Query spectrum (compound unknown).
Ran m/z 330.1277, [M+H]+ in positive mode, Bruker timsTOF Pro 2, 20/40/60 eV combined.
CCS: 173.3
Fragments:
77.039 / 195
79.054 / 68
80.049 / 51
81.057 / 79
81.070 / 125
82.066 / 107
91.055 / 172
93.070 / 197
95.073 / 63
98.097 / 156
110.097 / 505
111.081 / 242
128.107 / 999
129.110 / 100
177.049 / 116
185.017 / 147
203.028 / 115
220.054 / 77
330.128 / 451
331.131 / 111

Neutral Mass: 329.1198
Precursor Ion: C17H20N3O2S+
Fragments: 128.107 C7H14NO+, 111.081 C7H11O+, 110.097 C7H12N+, 93.070 C7H9+, 77.039 C6H5+
Diagnostic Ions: 77.039 = phenyl
Formula: C17H19N3O2S
Rdbe: 10
Groups: urea, benzene ring
Smiles: O=C(Nc1csnc1-c1ccccc1)NC1CCOC1C1CC1
